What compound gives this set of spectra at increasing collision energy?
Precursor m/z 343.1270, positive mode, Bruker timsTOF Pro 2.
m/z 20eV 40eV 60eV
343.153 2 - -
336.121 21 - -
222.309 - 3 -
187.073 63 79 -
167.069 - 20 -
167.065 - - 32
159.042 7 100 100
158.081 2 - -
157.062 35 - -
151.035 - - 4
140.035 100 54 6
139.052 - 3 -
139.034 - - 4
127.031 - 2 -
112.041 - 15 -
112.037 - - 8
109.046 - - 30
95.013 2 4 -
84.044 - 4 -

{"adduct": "[M+H]+", "fragments": "187.073 C10H10F3+, 167.069 C9H11O3+, 167.065 C10H9F2+, 157.062 C6H9N2O3+, 140.035 C6H6NO3+", "formula": "C16H17F3N2O3", "smiles": "CC(C)(NC(=O)CC1CC(=O)NC1=O)c1cccc(C(F)(F)F)c1"}
